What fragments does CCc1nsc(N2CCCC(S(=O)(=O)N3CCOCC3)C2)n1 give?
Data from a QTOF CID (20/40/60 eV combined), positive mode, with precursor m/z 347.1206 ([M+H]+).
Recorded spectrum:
71.9907 2
82.0657 4
87.0016 3
87.0269 2
88.0219 5
108.0687 7
109.0763 10
113.0172 3
114.0375 16
115.0357 3
141.0484 16
142.0442 26
168.0592 10
196.0906 73
260.0524 13
347.1211 100
